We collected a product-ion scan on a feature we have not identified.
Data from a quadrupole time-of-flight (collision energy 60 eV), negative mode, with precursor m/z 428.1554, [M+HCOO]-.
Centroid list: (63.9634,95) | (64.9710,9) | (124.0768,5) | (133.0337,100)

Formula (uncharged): C19H26FNO4S. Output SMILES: C1(NC(=O)CCS(=O)(=O)C2CCCC2)(c2cccc(F)c2)CCOCC1.
